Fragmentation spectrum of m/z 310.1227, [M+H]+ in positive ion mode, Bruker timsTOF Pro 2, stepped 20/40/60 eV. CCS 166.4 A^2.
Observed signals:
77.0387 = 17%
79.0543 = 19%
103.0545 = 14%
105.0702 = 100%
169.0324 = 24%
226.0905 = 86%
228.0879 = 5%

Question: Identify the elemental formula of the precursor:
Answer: C14H20N3O3S+
Question: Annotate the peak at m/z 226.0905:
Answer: C11H16NO2S+
Question: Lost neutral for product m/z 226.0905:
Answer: C3H4N2O
Question: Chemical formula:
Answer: C14H19N3O3S
Question: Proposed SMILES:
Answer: Cc1ccc(S(=O)(=O)N(C)C(C)c2nc(C)no2)c(C)c1
